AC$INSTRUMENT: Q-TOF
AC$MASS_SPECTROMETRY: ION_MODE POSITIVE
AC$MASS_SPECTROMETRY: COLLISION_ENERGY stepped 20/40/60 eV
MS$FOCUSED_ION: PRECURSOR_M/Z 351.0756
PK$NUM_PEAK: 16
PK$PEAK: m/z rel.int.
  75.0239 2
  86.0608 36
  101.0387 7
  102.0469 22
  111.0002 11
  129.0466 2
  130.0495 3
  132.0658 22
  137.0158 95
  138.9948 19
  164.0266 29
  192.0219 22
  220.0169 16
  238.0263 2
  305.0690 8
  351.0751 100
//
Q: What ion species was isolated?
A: [M+H]+
Q: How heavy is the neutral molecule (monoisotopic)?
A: 350.0669
Q: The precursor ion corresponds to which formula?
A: C16H16ClN2O5+
Q: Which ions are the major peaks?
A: 164.0266 C9H7ClN+; 132.0658 C5H10NO3+; 86.0608 C4H8NO+
Q: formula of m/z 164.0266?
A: C9H7ClN+
Q: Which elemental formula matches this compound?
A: C16H15ClN2O5
Q: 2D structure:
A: O=C(O)C1CN(C(=O)Cc2coc(-c3ccc(Cl)cc3)n2)CCO1
